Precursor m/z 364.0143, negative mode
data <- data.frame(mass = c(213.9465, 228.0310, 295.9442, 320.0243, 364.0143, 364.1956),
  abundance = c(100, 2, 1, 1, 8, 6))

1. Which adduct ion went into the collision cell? [M-H]-
2. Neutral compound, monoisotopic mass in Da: 365.0222
3. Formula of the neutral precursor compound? C17H13Cl2NO4
4. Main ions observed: 213.9465 C8H2Cl2NO2-
5. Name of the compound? YK-4-279
6. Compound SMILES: COc1ccc(C(=O)CC2(O)C(=O)Nc3c(Cl)ccc(Cl)c32)cc1
7. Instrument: Orbitrap ID-X
8. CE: 15% (normalized)
